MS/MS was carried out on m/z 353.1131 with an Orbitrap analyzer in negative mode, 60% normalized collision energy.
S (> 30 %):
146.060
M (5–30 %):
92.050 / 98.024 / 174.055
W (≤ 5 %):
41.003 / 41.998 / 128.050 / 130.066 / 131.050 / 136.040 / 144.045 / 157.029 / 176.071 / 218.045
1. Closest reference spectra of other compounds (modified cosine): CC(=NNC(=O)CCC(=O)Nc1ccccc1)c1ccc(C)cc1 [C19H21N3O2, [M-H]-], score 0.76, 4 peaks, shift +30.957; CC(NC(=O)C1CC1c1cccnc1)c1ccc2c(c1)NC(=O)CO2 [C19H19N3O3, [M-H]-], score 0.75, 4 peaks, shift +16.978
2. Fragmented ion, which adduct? [M-H]-
3. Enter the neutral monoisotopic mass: 354.1216
4. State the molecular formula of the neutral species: C19H18N2O5
5. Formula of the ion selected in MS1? C19H17N2O5-
6. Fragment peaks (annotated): 174.055 C10H8NO2-, 146.060 C9H8NO-, 144.045 C9H6NO-, 98.024 C4H4NO2-, 92.050 C6H6N-
7. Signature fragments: 41.998 = cyanate
8. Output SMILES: COc1cccc(N2CC(C(=O)Nc3cccc(C(=O)O)c3)CC2=O)c1
